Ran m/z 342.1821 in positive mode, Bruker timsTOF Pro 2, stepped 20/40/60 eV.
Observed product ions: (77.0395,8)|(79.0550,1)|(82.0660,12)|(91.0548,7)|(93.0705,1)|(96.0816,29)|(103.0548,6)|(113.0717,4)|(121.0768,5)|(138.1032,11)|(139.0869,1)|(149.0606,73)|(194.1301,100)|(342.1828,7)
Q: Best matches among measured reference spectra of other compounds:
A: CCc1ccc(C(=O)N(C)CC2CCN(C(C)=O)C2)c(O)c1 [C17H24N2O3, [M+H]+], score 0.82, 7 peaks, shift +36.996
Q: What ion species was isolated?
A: [M+H]+
Q: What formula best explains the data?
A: C19H23N3O3
Q: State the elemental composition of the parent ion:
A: C19H24N3O3+
Q: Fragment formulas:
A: 194.1301 C10H16N3O+; 149.0606 C9H9O2+; 96.0816 C6H10N+
Q: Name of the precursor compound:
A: rac-2-ethyl-6-[(1R,5R)-1-(5-ethyl-1,3,4-oxadiazol-2-yl)-2-azabicyclo[3.2.0]heptane-2-carbonyl]phenol
Q: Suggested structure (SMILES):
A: CCc1nnc(C23CCC2CCN3C(=O)c2cccc(CC)c2O)o1
